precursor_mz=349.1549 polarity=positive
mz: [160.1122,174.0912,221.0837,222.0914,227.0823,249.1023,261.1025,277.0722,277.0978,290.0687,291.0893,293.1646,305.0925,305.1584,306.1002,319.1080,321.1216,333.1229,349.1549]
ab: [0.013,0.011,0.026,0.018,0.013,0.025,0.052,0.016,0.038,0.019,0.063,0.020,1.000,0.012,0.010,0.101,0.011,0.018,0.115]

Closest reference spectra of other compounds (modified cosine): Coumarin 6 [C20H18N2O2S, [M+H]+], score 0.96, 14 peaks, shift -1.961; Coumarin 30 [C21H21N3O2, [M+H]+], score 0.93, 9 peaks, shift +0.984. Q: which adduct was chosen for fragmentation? [M+H]+. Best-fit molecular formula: C21H20N2O3. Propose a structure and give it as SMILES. c12ccc(C)cc1nc(-c1cc3ccc(N(CC)CC)cc3oc1=O)o2. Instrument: Orbitrap ID-X. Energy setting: NCE 60.
